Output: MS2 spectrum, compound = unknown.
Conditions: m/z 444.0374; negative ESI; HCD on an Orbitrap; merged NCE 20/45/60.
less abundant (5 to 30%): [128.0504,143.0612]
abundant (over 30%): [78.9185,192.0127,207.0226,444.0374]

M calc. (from [M-H]-): 444.0374 + 1.0073 = 445.0447 Da
Elemental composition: C20H20BrN3O2S, -2.9 ppm, RDBE 12.
Identify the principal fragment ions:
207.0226 C9H7N2O2S-, loss of C11H12BrN
192.0127 C9H6NO2S-, loss of C11H13BrN2
128.0504 C9H6N-, loss of C11H13BrN2O2S
78.9185 Br-, loss of C20H19N3O2S; bromide
What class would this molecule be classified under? Organoheterocyclic compounds > Isoquinolines and derivatives
Our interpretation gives h-89 (C20H20BrN3O2S): O=S(=O)(NCCNCC=Cc1ccc(Br)cc1)c1cccc2cnccc12
